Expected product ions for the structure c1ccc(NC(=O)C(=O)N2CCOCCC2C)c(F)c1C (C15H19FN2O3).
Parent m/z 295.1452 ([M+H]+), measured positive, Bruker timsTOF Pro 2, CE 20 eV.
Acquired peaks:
m/z | 88.039 | 100.040 | 142.087 | 223.088 | 241.099 | 253.098 | 295.145
INTENSITY | 48 | 10 | 30 | 100 | 8 | 12 | 30
ion | C3H6NO2+ | C4H6NO2+ | C7H12NO2+ | C11H12FN2O2+ | C11H14FN2O3+ | C12H14FN2O3+ | C15H20FN2O3+
CCS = 165.4
